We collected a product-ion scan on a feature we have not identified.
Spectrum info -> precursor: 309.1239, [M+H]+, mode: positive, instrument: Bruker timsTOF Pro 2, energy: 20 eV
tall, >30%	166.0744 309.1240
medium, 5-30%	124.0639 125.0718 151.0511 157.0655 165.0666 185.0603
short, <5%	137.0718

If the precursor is [M+H]+, then M = 309.1239 - 1.0073 = 308.1166 Da.
There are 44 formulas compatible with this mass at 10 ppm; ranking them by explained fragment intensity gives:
C18H16N2O3 +1.7 ppm, 100%
C15H17FN2O4 -2.0 ppm, 100%
C8H14F2N8O3 +3.0 ppm, 100%
C13H17ClN6O +4.5 ppm, 100%
Candidate C18H16N2O3 preferred (+1.7 ppm, RDBE 12); candidates such as C15H17FN2O4 achieve the same coverage only with more heteroatom kinds.
Annotated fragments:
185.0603 C12H9O2+, loss of C6H8N2O
166.0744 C8H10N2O2+, loss of C10H7O
165.0666 C8H9N2O2+, loss of C10H8O
157.0655 C11H9O+, loss of C7H8N2O2
151.0511 C7H7N2O2+, loss of C11H10O
125.0718 C6H9N2O+, loss of C12H8O2
124.0639 C6H8N2O+, loss of C12H9O2
Which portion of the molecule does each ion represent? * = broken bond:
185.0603 *C(=O)COc1cccc2ccccc12
166.0744 *CC(=O)Nc1ccc(OC)nc1
165.0666 *CC(=O)Nc1ccc(OC)nc1
157.0655 *COc1cccc2ccccc12
What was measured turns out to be COc1ccc(NC(=O)COc2cccc3ccccc23)cn1, i.e. C18H16N2O3.
